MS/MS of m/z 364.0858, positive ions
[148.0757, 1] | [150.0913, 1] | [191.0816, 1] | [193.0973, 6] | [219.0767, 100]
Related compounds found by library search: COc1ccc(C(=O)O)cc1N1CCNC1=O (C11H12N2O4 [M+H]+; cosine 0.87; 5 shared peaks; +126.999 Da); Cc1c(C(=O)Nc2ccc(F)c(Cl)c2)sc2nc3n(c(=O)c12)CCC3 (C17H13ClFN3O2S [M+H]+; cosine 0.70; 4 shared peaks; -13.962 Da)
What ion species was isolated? [M+H]+
Anyone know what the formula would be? C17H15ClFN3O3
Molecular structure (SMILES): c1(OC)ccc(C(=O)Nc2cccc(F)c2Cl)cc1N1CCNC1=O
Instrument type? Orbitrap ID-X
Collision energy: NCE 30%
